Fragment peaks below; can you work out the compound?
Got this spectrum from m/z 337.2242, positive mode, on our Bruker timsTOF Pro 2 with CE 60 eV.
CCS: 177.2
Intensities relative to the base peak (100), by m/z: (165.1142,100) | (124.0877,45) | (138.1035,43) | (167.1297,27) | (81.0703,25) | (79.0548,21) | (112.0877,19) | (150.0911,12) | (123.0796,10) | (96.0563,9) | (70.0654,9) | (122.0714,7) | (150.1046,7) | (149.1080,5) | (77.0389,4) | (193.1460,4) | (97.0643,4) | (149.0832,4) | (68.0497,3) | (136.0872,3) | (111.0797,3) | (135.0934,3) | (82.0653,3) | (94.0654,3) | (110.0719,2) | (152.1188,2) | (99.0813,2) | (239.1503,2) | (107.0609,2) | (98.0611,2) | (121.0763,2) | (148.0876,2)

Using [M+H]+, the arithmetic 337.2242 - 1.0073 gives 336.2169 Da for M.
formula_candidates=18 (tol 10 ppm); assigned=C17H28N4O3; error=+2.3 ppm; rdbe=6
Diagnostic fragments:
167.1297 C8H15N4+, loss of C9H14O3
165.1142 C8H13N4+, loss of C9H16O3
138.1035 C7H12N3+, loss of C10H17NO3
124.0877 C6H10N3+, loss of C11H19NO3
81.0703 C6H9+, loss of C11H20N4O3
Substructure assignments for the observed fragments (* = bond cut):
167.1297 *N1CCn2c(nnc2C(C)C)C1
165.1142 *N1CCn2c(nnc2C(C)C)C1
It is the C17H28N4O3 compound drawn as CC(OCC1CCCCO1)C(=O)N1CCn2c(nnc2C(C)C)C1.
